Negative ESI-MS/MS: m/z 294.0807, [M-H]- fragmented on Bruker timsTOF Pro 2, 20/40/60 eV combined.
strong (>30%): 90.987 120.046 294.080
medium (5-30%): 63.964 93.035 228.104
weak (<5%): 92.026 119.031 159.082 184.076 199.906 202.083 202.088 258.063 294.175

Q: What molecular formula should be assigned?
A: C14H17NO4S
Q: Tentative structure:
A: O=C(NC1CCOc2ccccc21)C1CCS(=O)(=O)C1
